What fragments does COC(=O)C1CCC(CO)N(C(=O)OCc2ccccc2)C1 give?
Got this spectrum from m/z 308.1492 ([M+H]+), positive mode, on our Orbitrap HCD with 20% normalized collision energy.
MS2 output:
91.0542 100 C7H7+
264.1595 73 C15H22NO3+
172.0969 14 C8H14NO3+
156.1018 11 C8H14NO2+
200.0917 9 C9H14NO4+
